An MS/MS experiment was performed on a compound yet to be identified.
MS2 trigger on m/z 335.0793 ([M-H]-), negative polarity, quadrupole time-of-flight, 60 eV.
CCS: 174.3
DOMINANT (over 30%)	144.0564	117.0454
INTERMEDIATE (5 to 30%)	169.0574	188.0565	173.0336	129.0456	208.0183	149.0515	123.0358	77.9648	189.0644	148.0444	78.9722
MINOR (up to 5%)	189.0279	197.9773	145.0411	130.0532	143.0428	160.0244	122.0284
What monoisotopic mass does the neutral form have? 336.0868. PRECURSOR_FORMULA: C12H14F3N4O2S-. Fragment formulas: 173.0336 C7H4F3N2-; 169.0574 C8H7F2N2-; 149.0515 C8H6FN2-; 117.0454 C7H5N2-; 77.9648 NO2S-. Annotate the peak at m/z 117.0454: C7H5N2-. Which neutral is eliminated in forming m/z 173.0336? C5H10N2O2S. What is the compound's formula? C12H15F3N4O2S. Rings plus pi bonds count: 6. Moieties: aniline nitrogen; nitrile; sulfonamide; pyridine; trifluoromethyl. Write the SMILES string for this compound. c1(NCC)ncc(S(=O)(=O)NCC(C)C#N)cc1C(F)(F)F.
